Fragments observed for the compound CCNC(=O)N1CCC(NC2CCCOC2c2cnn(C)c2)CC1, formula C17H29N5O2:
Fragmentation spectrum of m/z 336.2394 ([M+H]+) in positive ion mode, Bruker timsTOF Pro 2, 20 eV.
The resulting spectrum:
|m/z|Abundance|
|---|---|
|84.0817|2|
|127.0879|4|
|155.1191|7|
|165.1027|100|
|172.1454|24|
|210.1608|2|
|222.1614|5|
|265.2033|7|
|336.2403|18|
CCS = 178.9
